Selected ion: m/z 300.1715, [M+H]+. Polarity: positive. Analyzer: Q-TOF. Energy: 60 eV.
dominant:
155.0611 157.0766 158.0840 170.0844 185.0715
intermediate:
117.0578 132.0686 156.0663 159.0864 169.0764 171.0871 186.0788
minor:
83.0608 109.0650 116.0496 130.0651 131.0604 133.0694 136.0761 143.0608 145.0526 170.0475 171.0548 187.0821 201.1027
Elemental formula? C17H21N3O2. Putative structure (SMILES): C=CCCC(=O)NC(c1ccc(OC)cc1)c1nccn1C.
